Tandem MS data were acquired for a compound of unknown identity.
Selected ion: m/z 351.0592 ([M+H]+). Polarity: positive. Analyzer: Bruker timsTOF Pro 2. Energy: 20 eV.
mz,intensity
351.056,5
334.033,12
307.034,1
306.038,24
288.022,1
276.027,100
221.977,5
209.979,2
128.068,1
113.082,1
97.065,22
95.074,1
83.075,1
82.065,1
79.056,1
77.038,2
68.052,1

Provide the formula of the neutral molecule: C13H16ClFN2O4S. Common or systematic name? 4-[(3-chloro-4-fluorobenzenesulfonamido)methyl]oxane-4-carboxamide. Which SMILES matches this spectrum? C1COCCC1(CNS(=O)(=O)c1ccc(F)c(Cl)c1)C(N)=O.
